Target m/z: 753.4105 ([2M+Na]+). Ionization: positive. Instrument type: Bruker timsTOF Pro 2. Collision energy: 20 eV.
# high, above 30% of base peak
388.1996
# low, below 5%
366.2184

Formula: C22H27N3O2
